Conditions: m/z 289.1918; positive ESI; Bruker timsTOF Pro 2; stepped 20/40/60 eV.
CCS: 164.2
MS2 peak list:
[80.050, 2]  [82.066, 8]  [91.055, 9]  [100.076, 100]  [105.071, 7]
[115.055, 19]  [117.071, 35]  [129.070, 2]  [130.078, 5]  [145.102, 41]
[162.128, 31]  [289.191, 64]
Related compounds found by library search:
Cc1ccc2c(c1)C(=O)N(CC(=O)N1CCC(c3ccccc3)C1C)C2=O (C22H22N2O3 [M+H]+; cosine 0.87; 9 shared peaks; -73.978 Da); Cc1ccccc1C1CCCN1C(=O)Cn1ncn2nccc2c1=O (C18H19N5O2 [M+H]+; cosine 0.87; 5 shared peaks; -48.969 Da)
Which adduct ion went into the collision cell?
[M+H]+
Based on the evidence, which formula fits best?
C17H24N2O2
Which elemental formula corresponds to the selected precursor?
C17H25N2O2+
Assign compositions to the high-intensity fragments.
145.102 C11H13+, 117.071 C9H9+, 100.076 C5H10NO+
Q: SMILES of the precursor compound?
Cc1ccccc1C1(CNC(=O)C2NCCOC2C)CC1
What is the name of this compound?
(2R,3S)-2-methyl-N-{[1-(2-methylphenyl)cyclopropyl]methyl}morpholine-3-carboxamide
